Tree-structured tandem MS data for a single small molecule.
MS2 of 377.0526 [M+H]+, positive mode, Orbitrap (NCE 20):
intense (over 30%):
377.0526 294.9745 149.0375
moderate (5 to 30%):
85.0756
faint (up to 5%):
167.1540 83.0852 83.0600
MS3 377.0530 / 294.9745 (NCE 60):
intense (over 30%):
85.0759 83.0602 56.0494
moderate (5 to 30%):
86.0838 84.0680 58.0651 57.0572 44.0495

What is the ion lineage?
C14H22BrN2O3S+, minus C6H10 gives C8H12BrN2O3S+
1. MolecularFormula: C14H21BrN2O3S
2. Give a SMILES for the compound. O=S(=O)(c1ccc(Br)o1)N1CCN(C2CCCCC2)CC1
